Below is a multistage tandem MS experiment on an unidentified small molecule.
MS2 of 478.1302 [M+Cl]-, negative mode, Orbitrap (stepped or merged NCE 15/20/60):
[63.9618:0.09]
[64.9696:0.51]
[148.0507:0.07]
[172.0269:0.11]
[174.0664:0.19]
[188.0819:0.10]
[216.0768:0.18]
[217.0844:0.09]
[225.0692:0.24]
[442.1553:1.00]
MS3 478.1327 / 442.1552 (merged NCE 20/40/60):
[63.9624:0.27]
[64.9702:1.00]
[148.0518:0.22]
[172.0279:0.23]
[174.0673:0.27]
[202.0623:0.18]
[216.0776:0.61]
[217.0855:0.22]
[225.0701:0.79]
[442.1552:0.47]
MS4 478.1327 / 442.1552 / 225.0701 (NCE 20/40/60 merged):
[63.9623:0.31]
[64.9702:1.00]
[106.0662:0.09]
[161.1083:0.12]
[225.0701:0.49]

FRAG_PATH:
C21H25ClN5O4S-, minus ClH gives C21H24N5O4S-, minus C11H11N3O2 gives C10H13N2O2S-
{"formula": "C21H25N5O4S", "smiles": "Cc1oc(-c2[nH]ncc2C(=O)N(C)C)cc1S(=O)(=O)N1CCN(c2ccccc2)CC1", "name": "N,N-DIMETHYL-5-{5-METHYL-4-[(4-PHENYLPIPERAZIN-1-YL)SULFONYL]FURAN-2-YL}-1H-PYRAZOLE-4-CARBOXAMIDE"}
